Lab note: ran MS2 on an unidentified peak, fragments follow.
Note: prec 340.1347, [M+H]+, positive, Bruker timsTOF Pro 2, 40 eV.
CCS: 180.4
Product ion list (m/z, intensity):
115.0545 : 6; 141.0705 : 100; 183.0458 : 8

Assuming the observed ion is [M+H]+, M is 340.1347 - 1.0073 = 339.1274 Da.
Candidates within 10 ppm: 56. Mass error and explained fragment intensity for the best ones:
C20H18FNO3 +1.0 ppm, 100%
C17H23Cl2N3 +1.5 ppm, 100%
C16H17N7S +2.4 ppm, 100%
C23H17NO2 +4.4 ppm, 100%
Fragment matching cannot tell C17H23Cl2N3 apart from C20H18FNO3; the correct formula is C20H18FNO3 (+1.0 ppm, RDBE 12).
Here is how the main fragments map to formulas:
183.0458 C9H8FO3+, loss of C11H11N
141.0705 C8H10FO+, loss of C12H9NO2
Fragment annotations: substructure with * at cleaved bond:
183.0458 *C(=O)c1c(F)ccc(OC)c1OC
So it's COc1ccc(F)c(C(=O)NCc2ccc3ccccc3c2)c1OC, which fits C20H18FNO3.
